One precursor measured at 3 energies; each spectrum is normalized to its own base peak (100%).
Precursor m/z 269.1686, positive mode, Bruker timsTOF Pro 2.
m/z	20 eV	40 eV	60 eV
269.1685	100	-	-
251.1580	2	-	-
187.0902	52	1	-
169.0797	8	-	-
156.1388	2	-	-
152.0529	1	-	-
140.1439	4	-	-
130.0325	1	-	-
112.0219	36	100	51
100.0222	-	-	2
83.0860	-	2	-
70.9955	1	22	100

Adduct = [M+H]+
Formula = C14H24N2OS
Smiles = Cc1nc(CN(CC(C)O)C2CCCCC2)cs1
